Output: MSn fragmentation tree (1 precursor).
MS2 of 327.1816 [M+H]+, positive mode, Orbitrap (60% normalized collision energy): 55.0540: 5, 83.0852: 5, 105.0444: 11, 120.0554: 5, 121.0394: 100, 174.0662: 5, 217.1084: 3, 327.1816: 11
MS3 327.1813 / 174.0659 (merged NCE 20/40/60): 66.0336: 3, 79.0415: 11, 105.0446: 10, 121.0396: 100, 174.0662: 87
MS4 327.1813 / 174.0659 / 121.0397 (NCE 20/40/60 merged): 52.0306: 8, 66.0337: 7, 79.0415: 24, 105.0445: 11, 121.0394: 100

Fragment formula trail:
C18H23N4O2+, minus C9H15NO gives C9H8N3O+, minus C3H3N gives C6H5N2O+
Which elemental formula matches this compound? C18H22N4O2
Assigned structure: O=C(CC1CCCC1)N1CCC(c2nc(-c3ccncc3)no2)C1
Which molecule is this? 2-CYCLOPENTYL-1-{3-[3-(PYRIDIN-4-YL)-1,2,4-OXADIAZOL-5-YL]PYRROLIDIN-1-YL}ETHAN-1-ONE
